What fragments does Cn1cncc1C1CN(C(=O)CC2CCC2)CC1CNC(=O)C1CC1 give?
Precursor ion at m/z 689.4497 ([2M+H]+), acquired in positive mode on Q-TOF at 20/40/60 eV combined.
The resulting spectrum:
<5% at m/z 277.203.
5-30% at m/z 249.171.
>30% at m/z 345.230.
CCS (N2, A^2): 274.5
